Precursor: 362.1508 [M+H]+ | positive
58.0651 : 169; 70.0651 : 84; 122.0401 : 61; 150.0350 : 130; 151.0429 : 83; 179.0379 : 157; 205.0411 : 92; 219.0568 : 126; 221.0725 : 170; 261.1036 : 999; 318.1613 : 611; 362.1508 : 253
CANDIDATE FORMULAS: C18H20FN3O4 (-0.7 ppm), C10H24FN5O6S (+1.1 ppm), C11H20FN9O2S (-2.6 ppm); 42 CHNOPSFCl formulas within 5 ppm
FORMULA: C18H20FN3O4
FRAGMENTS: 318.1613 C17H21FN3O2+; 261.1036 C14H14FN2O2+; 221.0725 C11H10FN2O2+; 219.0568 C11H8FN2O2+; 205.0411 C10H6FN2O2+; 179.0379 C9H6FNO2+; 70.0651 C4H8N+; 58.0651 C3H8N+
NEUTRAL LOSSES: CO2 (carbon dioxide) to 318.1613
SMILES: CC1COc2c(N3CCN(C)CC3)c(F)cc3c(=O)c(C(=O)O)cn1c23
NAME: Levofloxacin
REPORTED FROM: Streptomyces hygroscopicus
INSTRUMENT: Orbitrap ID-X, MSn scans merged into one pseudo-MS2
COLLISION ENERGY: NCE 20/30/40/60 merged
